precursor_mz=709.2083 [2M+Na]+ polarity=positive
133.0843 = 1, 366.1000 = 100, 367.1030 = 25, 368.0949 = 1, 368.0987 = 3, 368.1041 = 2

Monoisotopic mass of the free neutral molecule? 343.1103
What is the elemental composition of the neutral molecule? C16H17N5O2S
Ring/double-bond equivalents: 11
Instrument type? Bruker timsTOF Pro 2
Collision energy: 40 eV
Collision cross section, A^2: 264.9
